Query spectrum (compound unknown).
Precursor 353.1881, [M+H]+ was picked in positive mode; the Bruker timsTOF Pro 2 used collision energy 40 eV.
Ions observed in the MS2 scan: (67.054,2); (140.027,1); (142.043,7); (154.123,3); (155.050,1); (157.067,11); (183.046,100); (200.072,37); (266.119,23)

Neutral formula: C18H25FN2O4
Tentative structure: C(=O)(NC1CCCC1N1CCC(O)C1)c1cc(OC)c(OC)cc1F
